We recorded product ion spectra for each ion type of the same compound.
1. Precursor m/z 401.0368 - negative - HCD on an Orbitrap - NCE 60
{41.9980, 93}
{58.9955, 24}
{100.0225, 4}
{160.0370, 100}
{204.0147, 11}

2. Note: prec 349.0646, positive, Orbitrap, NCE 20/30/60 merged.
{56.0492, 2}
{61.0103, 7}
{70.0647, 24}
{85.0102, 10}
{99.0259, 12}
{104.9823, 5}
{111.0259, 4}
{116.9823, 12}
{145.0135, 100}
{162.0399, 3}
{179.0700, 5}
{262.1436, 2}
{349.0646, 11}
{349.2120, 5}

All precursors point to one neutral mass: 366.0674 from 401.0368 as [M+Cl]-; 366.0679 from 349.0646 as [M+H-H2O]+.
Formula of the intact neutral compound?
C14H17F3N2O2S2
Give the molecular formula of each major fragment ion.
from the [M+Cl]- precursor, 100.0225 C4H6NS-; 58.9955 C2H3S-; 41.9980 CNO-
SMILES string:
O=C(NCC1(O)CSCCSC1)Nc1ccc(C(F)(F)F)cc1
